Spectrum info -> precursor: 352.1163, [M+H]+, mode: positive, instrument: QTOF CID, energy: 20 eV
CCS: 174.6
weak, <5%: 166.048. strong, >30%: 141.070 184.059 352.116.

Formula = C18H16F3NO3
Smiles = c1(CC(=O)N2CC(C(=O)O)C(C(F)(F)F)C2)cccc2ccccc12
